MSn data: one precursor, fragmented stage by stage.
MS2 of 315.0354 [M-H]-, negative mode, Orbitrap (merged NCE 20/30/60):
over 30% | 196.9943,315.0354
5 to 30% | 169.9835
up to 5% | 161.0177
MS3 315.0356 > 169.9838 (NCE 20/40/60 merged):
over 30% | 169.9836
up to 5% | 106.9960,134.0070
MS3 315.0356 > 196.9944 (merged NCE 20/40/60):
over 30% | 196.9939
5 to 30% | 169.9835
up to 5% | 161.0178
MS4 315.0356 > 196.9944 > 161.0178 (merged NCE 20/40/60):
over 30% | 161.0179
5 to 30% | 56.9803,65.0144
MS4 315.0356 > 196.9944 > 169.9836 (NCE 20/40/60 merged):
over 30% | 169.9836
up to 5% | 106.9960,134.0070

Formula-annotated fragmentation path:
C16H12ClN2OS- -(C9H7NO)-> C7H5ClNS-
C16H12ClN2OS- -(C8H6O)-> C8H6ClN2S- -(ClH)-> C8H5N2S-
C16H12ClN2OS- -(C8H6O)-> C8H6ClN2S- -(CHN)-> C7H5ClNS-
Formula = C16H13ClN2OS
Smiles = Cc1cc2sc(NC(=O)Cc3ccccc3)nc2cc1Cl
